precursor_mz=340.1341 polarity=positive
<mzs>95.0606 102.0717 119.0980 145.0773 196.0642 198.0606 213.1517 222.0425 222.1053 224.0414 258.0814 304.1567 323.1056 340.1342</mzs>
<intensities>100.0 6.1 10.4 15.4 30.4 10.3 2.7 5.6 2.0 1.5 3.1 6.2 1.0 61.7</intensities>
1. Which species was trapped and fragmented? [M+H]+
2. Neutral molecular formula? C15H19ClFN5O
3. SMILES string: Cn1nccc1CN1CC(F)CC1CNC(=O)c1cc(Cl)c[nH]1
4. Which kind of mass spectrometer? Bruker timsTOF Pro 2
5. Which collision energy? 20 eV
6. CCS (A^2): 178.2
